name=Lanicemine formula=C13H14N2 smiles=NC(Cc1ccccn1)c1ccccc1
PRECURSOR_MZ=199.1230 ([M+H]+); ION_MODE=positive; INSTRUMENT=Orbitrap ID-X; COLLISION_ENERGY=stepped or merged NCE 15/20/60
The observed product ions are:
tall [>30%]: [182.0967 167.0731 94.0649]
medium [5-30%]: [180.0811 106.0650 79.0540]
short [<5%]: [199.1234 78.0337 181.0890 117.0572 115.0541]
